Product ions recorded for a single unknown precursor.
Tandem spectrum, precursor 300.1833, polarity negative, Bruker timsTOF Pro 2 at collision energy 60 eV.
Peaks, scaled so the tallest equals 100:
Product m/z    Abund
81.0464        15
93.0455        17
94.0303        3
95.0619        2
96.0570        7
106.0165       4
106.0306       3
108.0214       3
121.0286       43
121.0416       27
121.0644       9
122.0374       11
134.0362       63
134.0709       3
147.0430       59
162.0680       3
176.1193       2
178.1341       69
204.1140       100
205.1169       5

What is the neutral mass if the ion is [M-H]-? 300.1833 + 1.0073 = 301.1906 Da.
How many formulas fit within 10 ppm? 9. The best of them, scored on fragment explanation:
C8H25ClFN9 +0.1 ppm, 53%
C16H23N5O +1.0 ppm, 98%
C14H28N3O2P -4.4 ppm, 49%
C11H23F4N5 +5.4 ppm, 48%
Assigned: C16H23N5O; ppm error +1.0; rings + double bonds 8.
How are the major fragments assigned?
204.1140 C11H14N3O-, loss of C5H8N2
178.1341 C10H16N3-, loss of C6H6N2O
147.0430 C7H5N3O-, loss of C9H17N2
134.0362 C6H4N3O-, loss of C10H18N2
122.0374 C5H4N3O-, loss of C11H18N2
121.0416 C6H5N2O-, loss of C10H17N3
121.0286 C5H3N3O-, loss of C11H19N2
93.0455 C5H5N2-, loss of C11H17N3O
81.0464 C4H5N2-, loss of C12H17N3O
Each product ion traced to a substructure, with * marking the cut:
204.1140 *C(=O)Nc1cc(C2CCCCCC2)[nH]n1
178.1341 *Nc1cc(C2CCCCCC2)[nH]n1
121.0416 *C(=O)Cn1ccnc1C
93.0455 *Cn1ccnc1C
The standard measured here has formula C16H23N5O and structure c1(NC(=O)Cn2ccnc2C)cc(C2CCCCCC2)[nH]n1.
